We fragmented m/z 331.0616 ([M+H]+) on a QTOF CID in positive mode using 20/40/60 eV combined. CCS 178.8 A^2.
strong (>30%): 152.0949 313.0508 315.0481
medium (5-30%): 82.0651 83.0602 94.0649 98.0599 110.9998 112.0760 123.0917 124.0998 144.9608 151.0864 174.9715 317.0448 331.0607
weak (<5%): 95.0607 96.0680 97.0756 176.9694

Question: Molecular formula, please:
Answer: C14H16Cl2N2O3
Question: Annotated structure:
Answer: O=C(COc1ccc(Cl)cc1Cl)NCC1CCCC(=O)N1
Question: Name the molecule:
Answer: 2-(2,4-dichlorophenoxy)-N-{[(2R)-6-oxopiperidin-2-yl]methyl}acetamide
